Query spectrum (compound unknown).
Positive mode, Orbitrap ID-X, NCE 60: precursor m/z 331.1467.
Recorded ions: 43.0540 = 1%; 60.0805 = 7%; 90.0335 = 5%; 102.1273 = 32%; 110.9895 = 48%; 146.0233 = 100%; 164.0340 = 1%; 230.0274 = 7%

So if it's [M+H]+, the molecule itself is 331.1467 - 1.0073 = 330.1394 Da.
The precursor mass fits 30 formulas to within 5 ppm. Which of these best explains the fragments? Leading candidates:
C11H19FN8OS +2.3 ppm, 96%
C18H22N2O2S -2.3 ppm, 99%
C10H24ClFN6OS -3.2 ppm, 73%
C18H19FN2O3 +4.4 ppm, 73%
C11H22N8S2 -4.4 ppm, 76%
In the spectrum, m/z 230.0274 is attributed to C12H8NO2S+ from C18H22N2O2S, which C11H19FN8OS cannot reproduce.
The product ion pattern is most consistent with C18H22N2O2S (mass error -2.3 ppm, RDBE 9).
Subformula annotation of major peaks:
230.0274 C12H8NO2S+, loss of C6H15N
146.0233 C8H4NO2+, loss of C10H19NS
110.9895 C5H3OS+, loss of C13H20N2O
102.1273 C6H16N+, loss of C12H7NO2S
90.0335 C6H4N+, loss of C12H19NO2S
60.0805 C3H10N+, loss of C15H13NO2S
Possible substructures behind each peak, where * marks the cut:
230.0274 *C(=O)c1ccccc1NC(=O)c1cccs1
146.0233 *C(=O)Nc1ccccc1C(*)=O
110.9895 *C(=O)c1cccs1
102.1273 *N(CCC)CCC
Record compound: N-[2-(dipropylcarbamoyl)phenyl]thiophene-2-carboxamide [C18H22N2O2S] CCCN(CCC)C(=O)c1ccccc1NC(=O)c1cccs1
